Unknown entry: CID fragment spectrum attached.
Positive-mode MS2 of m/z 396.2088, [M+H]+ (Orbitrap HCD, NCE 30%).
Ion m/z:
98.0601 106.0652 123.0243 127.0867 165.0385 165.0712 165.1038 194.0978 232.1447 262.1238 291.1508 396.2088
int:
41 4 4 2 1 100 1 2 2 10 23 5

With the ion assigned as [M+H]+, the free molecule has mass 396.2088 - 1.0073 = 395.2015.
Formula: C23H26FN3O2, +1.6 ppm, RDBE 12 (one of 33 candidates at 5 ppm).
Peak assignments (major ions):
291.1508 C16H20FN2O2+, loss of C7H7N
262.1238 C15H17FNO2+, loss of C8H10N2
165.0712 C10H10FO+, loss of C13H17N3O
123.0243 C7H4FO+, loss of C16H23N3O
106.0652 C7H8N+, loss of C16H19FN2O2
98.0601 C5H8NO+, loss of C18H19FN2O
The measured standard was spiperone (C23H26FN3O2), SMILES c1ccc(N2CNC(=O)C23CCN(CCCC(=O)c2ccc(F)cc2)CC3)cc1.
Molecule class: Organooxygen compounds / Carbonyl compounds
